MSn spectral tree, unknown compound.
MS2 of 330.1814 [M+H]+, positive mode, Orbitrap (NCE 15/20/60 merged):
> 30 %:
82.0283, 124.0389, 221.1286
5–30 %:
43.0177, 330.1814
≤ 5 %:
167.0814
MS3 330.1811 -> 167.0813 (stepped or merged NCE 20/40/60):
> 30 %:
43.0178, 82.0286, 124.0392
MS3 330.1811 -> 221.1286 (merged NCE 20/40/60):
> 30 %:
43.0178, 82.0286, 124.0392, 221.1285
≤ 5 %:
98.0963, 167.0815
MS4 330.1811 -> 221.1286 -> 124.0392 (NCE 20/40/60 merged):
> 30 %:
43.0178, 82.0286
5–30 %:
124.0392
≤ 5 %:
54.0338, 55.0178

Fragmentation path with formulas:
C18H24N3O3+ -(C10H13NO)-> C8H11N2O2+
C18H24N3O3+ -(C6H7NO)-> C12H17N2O2+ -(C6H11N)-> C6H6NO2+
Best-fit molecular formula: C18H23N3O3
Give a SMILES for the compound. Cc1cc(OCC2CCCN(C(=O)c3c(C)noc3C)C2)ccn1
